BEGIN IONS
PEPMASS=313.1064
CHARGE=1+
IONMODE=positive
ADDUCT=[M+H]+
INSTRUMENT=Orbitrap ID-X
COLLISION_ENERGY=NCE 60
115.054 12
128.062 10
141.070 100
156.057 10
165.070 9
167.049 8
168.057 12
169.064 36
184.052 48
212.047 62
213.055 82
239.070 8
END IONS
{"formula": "C18H16O5", "groups": "ester; benzene ring", "smiles": "CCOC(=O)C(C)Oc1ccc2c(c1)oc(=O)c1ccccc12"}
